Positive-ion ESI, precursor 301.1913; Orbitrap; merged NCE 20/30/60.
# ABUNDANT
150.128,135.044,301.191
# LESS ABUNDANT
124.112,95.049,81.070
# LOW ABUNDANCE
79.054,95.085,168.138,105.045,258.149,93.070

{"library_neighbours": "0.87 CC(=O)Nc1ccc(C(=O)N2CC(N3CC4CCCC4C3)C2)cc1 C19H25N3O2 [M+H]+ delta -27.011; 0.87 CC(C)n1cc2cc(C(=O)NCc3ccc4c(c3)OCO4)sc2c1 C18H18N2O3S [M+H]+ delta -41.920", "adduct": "[M+H]+", "formula": "C18H24N2O2", "fragments": "150.128 C10H16N+, 135.044 C8H7O2+, 124.112 C8H14N+, 105.045 C6H5N2+, 95.085 C7H11+, 95.049 C6H7O+, 81.070 C6H9+, 79.054 C6H7+", "smiles": "COc1ccccc1C(=O)N1CC(N2CC3CCCC3C2)C1"}
